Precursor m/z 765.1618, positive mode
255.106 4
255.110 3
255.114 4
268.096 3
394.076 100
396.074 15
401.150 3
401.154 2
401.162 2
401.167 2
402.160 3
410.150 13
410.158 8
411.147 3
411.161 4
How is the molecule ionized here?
[2M+Na]+
Neutral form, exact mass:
371.0861
What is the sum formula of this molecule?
C16H21NO5S2
Structure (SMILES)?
COCCN(Cc1cccs1)S(=O)(=O)c1ccc(OC)c(OC)c1
Instrument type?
Bruker timsTOF Pro 2
Energy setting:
60 eV
CCS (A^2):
275.5
